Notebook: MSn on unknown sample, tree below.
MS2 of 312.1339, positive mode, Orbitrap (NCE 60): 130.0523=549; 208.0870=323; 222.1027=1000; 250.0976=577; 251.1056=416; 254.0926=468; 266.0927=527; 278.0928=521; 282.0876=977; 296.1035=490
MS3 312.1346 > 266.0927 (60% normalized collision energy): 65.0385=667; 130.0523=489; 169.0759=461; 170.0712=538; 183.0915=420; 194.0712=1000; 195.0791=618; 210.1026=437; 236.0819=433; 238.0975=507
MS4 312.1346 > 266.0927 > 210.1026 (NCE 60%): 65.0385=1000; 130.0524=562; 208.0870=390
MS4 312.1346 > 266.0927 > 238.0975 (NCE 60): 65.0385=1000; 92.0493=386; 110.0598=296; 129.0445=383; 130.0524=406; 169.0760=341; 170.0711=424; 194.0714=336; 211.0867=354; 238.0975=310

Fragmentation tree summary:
C17H18N3O3+ -(C2H6O)-> C15H12N3O2+ -(C2O2)-> C13H12N3+
C17H18N3O3+ -(C2H6O)-> C15H12N3O2+ -(CO)-> C14H12N3O+
Question: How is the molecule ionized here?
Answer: [M+H]+
Question: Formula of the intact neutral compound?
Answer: C17H17N3O3
Question: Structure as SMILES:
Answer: COc1cc(Nc2ncnc3ccccc23)cc(OC)c1OC
